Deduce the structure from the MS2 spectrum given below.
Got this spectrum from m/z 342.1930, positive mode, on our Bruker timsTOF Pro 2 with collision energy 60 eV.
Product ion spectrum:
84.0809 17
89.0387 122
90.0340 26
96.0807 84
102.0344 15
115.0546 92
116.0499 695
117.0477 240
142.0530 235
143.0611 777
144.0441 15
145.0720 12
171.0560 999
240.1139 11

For [M+H]+ the neutral molecule weighs 342.1930 - 1.0073 = 341.1857.
Of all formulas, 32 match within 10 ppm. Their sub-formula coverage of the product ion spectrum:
C9H25FN9O2P +1.3 ppm, 54%
C18H23N5O2 +1.6 ppm, 89%
C16H22F3N5 +8.8 ppm, 59%
C13H21F2N9 -9.0 ppm, 59%
The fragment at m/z 171.0560 argues against C16H22F3N5, since only C18H23N5O2 gives a fit, namely C10H7N2O+.
The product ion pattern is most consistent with C18H23N5O2 (mass error +1.6 ppm, RDBE 10).
My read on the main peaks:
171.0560 C10H7N2O+, loss of C8H17N3O
143.0611 C9H7N2+, loss of C9H17N3O2
142.0530 C9H6N2+, loss of C9H18N3O2
116.0499 C8H6N+, loss of C10H18N4O2
89.0387 C7H5+, loss of C11H19N5O2
For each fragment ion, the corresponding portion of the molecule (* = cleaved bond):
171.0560 *C(=O)c1ccc(-n2cccn2)cc1
143.0611 *c1ccc(-n2cccn2)cc1
142.0530 *c1ccc(-n2cccn2)cc1
It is N-{1-[(methylcarbamoyl)methyl]piperidin-4-yl}-4-(1H-pyrazol-1-yl)benzamide, C18H23N5O2; SMILES string N1(CC(=O)NC)CCC(NC(=O)c2ccc(-n3cccn3)cc2)CC1.
